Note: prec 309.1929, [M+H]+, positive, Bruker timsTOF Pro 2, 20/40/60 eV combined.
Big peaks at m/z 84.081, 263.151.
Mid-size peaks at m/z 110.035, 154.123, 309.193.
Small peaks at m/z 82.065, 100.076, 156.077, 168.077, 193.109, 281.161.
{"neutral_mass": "308.1848", "fragments": "263.151 C13H19N4O2+; 154.123 C9H16NO+; 110.035 C4H4N3O+; 84.081 C5H10N+", "formula": "C15H24N4O3", "smiles": "CCCC(=O)N1CCC(n2cnc(C(=O)OCC)c2N)CC1", "name": "ethyl 5-amino-1-(1-butanoylpiperidin-4-yl)-1H-imidazole-4-carboxylate"}
